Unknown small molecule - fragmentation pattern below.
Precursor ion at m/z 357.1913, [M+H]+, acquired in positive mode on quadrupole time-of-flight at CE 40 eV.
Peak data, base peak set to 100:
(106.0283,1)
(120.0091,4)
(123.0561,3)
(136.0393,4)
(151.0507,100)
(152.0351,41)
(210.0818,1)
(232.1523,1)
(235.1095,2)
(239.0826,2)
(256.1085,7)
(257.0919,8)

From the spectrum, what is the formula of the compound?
C19H24N4O3
Structure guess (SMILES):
CC(=O)N(Cc1ccc(NC(=O)c2cc(C(N)=O)cn2C)cc1)C(C)C
Proper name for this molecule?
1-methyl-N2-(4-{[N-(propan-2-yl)acetamido]methyl}phenyl)-1H-pyrrole-2,4-dicarboxamide
